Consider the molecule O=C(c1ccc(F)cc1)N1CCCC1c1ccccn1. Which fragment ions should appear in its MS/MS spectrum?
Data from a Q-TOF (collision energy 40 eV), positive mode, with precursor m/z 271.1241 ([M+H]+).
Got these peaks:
strong (>30%): 95.030 123.025
medium (5-30%): 117.058 132.081
weak (<5%): 74.016 75.024 130.066
